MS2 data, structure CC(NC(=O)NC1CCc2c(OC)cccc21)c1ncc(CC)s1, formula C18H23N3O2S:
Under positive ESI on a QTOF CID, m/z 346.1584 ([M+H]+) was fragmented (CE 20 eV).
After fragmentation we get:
large: m/z 140.054 [C7H10NS+] 147.081 [C10H11O+] 157.080 [C7H13N2S+]
medium: m/z 142.050 183.059 [C8H11N2OS+] 200.086 [C8H14N3OS+]
small: m/z 159.076
CCS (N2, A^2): 184.0
